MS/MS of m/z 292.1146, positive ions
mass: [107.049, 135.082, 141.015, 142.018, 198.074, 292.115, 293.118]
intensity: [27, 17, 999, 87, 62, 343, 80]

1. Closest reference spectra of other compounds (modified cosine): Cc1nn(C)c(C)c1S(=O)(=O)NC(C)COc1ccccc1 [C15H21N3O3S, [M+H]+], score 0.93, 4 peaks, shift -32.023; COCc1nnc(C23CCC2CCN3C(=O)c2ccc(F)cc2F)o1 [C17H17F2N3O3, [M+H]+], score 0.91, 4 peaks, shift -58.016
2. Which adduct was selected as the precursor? [M+H]+
3. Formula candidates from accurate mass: C16H15F2NO2 (+0.8 ppm), C6H13F4N7O2 (+2.2 ppm), C19H17NS (-2.9 ppm), C9H20F2NO5P (+9.0 ppm), C14H14F5N (+9.2 ppm); 33 CHNOPSFCl formulas within 10 ppm
4. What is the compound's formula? C16H15F2NO2
5. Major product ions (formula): 198.074 C10H10F2NO+; 141.015 C7H3F2O+
6. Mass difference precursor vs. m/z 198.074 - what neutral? C6H6O
7. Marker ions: 107.049 = hydroxybenzyl
8. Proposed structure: Fc1ccc(C(=O)NCCCc2ccc(O)cc2)c(F)c1
9. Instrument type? Bruker timsTOF Pro 2
10. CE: 20 eV
11. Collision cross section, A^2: 158.0
